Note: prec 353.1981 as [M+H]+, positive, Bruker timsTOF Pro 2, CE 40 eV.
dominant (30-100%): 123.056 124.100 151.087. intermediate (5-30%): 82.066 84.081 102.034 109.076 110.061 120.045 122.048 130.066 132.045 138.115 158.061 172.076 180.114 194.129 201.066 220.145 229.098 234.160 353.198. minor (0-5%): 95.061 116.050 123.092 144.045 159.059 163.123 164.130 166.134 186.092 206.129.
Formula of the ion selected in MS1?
C20H25N4O2+
Which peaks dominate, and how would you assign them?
151.087 C8H11N2O+; 124.100 C7H12N2+; 123.056 C6H7N2O+
Identify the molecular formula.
C20H24N4O2
Functional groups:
amide; nitrile; benzene ring; piperidine; pyrazole
Connectivity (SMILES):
CCn1nc(C)c(C(=O)N2CCC(Oc3ccc(C#N)cc3)CC2)c1C
